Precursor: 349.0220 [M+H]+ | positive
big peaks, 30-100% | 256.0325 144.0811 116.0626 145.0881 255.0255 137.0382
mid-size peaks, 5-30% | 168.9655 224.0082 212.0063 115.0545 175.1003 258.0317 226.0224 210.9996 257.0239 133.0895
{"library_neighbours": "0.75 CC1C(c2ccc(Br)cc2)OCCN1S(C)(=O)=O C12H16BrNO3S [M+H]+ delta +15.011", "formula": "C12H17BrN2O3S", "groups": "sulfonamide, benzene ring, morpholine, aryl bromide", "smiles": "CNS(=O)(=O)N1CCOC(c2ccc(Br)cc2)C1C", "instrument": "Bruker timsTOF Pro 2", "collision_energy": "stepped 20/40/60 eV", "ccs": "166.9"}
